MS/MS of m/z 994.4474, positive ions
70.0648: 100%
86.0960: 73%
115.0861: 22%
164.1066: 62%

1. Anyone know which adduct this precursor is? [M+H]+
2. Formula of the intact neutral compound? C43H67N11O12S2
3. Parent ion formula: C43H68N11O12S2+
4. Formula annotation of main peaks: 86.0960 C5H12N+; 70.0648 C4H8N+
5. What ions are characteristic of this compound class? 86.0960 = leucine/isoleucine immonium; 70.0648 = pyrrolinium (proline/pyrrolidine immonium)
6. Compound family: Organic acids and derivatives > Carboxylic acids and derivatives > Amino acids, peptides, and analogues
7. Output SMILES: CCOc1ccc(CC2NC(=O)CCSSCC(C(=O)N3CCCC3C(=O)NC(CCCN)C(=O)NCC(N)=O)NC(=O)C(CC(N)=O)NC(=O)C(C(C)O)NC(=O)C(C(C)CC)NC2=O)cc1
8. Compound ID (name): Atosiban
9. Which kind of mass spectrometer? Orbitrap ID-X
10. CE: NCE 60
